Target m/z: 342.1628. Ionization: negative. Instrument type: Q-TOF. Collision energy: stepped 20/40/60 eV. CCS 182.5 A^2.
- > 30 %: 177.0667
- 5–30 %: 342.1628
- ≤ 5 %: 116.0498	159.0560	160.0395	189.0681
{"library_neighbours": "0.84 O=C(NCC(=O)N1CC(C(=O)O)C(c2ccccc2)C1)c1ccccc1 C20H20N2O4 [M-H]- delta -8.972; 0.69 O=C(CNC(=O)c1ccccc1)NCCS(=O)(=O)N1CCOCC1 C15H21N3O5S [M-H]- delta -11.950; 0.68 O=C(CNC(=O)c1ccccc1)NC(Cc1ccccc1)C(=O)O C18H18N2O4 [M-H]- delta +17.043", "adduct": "[M-H]-", "formula": "C19H22FN3O2", "precursor_ion": "C19H21FN3O2-", "fragments": "177.0667 C9H9N2O2-; 159.0560 C9H7N2O-", "smiles": "CN(C)C(CNC(=O)CNC(=O)c1ccccc1)c1cccc(F)c1"}
